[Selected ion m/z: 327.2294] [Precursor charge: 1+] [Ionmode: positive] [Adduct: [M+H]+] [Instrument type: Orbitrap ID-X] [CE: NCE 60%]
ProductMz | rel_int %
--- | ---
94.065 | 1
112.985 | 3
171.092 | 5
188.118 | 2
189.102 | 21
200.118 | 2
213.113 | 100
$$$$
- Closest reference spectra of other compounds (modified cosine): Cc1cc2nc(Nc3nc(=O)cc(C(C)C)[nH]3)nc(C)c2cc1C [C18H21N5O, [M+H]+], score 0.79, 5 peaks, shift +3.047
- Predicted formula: C18H26N6
- Assigned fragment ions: 213.113 C12H13N4+, 171.092 C11H11N2+
- Functional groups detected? tertiary amine, guanidine, benzene ring, pyrimidine
- Known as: N-(5-butyl-1,4,5,6-tetrahydro-1,3,5-triazin-2-yl)-6-ethyl-4-methylquinazolin-2-amine
- Deduced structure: CCCCN1CN=C(Nc2nc(C)c3cc(CC)ccc3n2)NC1
